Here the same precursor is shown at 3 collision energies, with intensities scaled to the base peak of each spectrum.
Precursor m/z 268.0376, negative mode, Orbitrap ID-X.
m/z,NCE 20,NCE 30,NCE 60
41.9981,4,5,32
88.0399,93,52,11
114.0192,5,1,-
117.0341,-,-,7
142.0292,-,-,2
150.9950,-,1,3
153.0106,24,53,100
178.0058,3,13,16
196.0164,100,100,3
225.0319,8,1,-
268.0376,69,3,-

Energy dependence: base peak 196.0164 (C9H7ClNO2-) at low CE -> 153.0106 (C8H6ClO-) at high CE.
{"adduct": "[M-H]-", "fragments": "196.0164 C9H7ClNO2-, 178.0058 C9H5ClNO-, 153.0106 C8H6ClO-, 88.0399 C3H6NO2-, 41.9981 CNO-", "formula": "C12H12ClNO4", "smiles": "O=C(O)CCNC(=O)C1Cc2cc(Cl)ccc2O1"}
